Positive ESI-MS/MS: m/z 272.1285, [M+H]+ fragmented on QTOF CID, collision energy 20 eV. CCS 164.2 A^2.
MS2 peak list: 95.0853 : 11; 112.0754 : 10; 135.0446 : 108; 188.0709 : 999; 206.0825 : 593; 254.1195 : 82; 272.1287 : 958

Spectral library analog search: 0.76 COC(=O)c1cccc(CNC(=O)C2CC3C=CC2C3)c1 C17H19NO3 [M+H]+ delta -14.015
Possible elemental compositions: C8H19ClFN5O2 (+0.3 ppm), C16H17NO3 (+1.4 ppm), C14H19F2NS (+2.2 ppm), C8H21N3O5S (+3.8 ppm), C8H22ClN5OS (-7.9 ppm); 20 CHNOPSFCl formulas within 10 ppm
Which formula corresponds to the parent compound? C16H17NO3
What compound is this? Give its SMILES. O=C(O)c1cccc(CNC(=O)C2CC3C=CC2C3)c1
